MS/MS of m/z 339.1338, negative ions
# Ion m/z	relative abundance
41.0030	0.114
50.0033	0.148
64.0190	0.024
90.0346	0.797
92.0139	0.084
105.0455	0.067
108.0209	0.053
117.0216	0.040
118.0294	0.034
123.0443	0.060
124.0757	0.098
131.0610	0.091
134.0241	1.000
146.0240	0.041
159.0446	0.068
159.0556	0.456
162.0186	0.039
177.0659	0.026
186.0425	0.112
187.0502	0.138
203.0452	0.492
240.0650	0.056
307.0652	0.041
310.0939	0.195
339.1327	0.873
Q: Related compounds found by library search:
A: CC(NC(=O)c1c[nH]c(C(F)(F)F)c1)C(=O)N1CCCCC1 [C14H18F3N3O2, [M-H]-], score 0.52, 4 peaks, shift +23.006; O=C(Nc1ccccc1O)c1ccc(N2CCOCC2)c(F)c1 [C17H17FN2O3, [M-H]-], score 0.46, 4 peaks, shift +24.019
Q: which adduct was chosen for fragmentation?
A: [M-H]-
Q: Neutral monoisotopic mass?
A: 340.1423
Q: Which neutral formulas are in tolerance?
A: C13H29N2O2PS2 (+0.8 ppm), C11H24N4O6S (-1.7 ppm), C11H21F5N2O4 (-3.2 ppm), C19H20N2O4 (-3.6 ppm); 33 CHNOPSFCl formulas within 5 ppm
Q: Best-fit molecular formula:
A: C19H20N2O4
Q: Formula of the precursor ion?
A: C19H19N2O4-
Q: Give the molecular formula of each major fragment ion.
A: 310.0939 C17H14N2O4-, 203.0452 C10H7N2O3-, 159.0556 C9H7N2O-
Q: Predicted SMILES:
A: CCOc1ccc(-c2n[nH]c(C)c2Oc2cccc(OC)c2)c(O)c1
Q: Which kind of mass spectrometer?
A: Orbitrap ID-X, MSn scans merged into one pseudo-MS2
Q: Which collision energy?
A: stepped or merged NCE 20/40/45/60
